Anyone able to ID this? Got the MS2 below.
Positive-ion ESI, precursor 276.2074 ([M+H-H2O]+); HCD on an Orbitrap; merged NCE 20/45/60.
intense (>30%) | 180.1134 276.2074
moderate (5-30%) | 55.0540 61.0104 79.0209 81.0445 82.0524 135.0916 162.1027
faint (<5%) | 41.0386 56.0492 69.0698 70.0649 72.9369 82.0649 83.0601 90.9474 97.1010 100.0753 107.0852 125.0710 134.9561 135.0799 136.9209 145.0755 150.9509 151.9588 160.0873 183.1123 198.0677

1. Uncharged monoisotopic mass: 293.2103
2. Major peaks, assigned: 180.1134 C9H14N3O+, 162.1027 C9H12N3+, 55.0540 C4H7+
3. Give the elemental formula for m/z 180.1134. C9H14N3O+
4. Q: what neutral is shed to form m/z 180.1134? C7H12
5. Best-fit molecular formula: C16H27N3O2
6. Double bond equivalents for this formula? 5
7. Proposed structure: CC1CCC(n2cnc(CC(CCCN)C(=O)O)c2)CC1
